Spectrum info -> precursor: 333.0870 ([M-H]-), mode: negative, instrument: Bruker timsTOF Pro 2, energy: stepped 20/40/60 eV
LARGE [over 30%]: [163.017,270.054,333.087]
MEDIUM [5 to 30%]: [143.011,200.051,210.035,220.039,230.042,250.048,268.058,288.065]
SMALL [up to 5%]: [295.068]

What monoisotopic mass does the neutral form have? 334.0941. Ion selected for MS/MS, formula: C14H13F4N2O3-. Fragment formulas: 288.065 C13H10F4NO2-, 270.054 C13H8F4NO-, 163.017 C7H3F4-. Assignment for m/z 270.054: C13H8F4NO-. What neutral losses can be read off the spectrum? CH3NO (formamide (or NH3 + CO)) to 288.065. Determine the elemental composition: C14H14F4N2O3. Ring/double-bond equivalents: 7. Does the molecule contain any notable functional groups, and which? amide; alcohol; benzene ring; piperidine; trifluoromethyl; aryl fluoride. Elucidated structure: NC(=O)C1(O)CCCN(C(=O)c2cc(F)cc(C(F)(F)F)c2)C1.
